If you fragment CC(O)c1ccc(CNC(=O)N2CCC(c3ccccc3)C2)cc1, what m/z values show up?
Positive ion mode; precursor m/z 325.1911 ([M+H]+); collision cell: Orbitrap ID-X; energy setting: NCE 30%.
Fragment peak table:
strong (>30%): 131.0853 148.1119 174.0914
medium (5-30%): 43.0177 105.0332 135.0802 146.0964 307.1814
